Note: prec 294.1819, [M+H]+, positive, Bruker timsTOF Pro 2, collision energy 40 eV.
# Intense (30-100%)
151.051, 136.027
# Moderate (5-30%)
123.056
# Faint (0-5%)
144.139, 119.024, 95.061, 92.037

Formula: C15H23N3O3
Smiles: COc1ncccc1NC(=O)N1CCCOC(C(C)C)C1
